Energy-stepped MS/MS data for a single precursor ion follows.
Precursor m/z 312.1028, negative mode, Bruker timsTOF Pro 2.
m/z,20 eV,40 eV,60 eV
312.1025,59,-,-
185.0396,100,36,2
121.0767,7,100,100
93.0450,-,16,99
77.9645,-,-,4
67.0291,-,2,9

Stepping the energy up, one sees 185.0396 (C7H9N2O2S-) lose its lead to 121.0767 (C7H9N2-).
1. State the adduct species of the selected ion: [M-H]-
2. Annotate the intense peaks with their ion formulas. 185.0396 C7H9N2O2S-, 121.0767 C7H9N2-, 93.0450 C5H5N2-
3. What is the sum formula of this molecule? C13H19N3O4S
4. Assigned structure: CC1(C(=O)O)CCCN1S(=O)(=O)c1cnn(C2CCC2)c1
